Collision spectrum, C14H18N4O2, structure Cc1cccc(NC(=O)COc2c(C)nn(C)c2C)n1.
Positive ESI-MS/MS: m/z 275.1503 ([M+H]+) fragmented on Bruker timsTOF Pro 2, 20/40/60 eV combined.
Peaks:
  150.079 <0.398> [C8H10N2O+]
  149.071 <0.281> [C8H9N2O+]
  135.056 <0.321> [C7H7N2O+]
  108.069 <1.000> [C6H8N2+]
  92.050 <0.174> [C6H6N+]
  81.058 <0.295>
  80.050 <0.269> [C5H6N+]
Collision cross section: 169.1
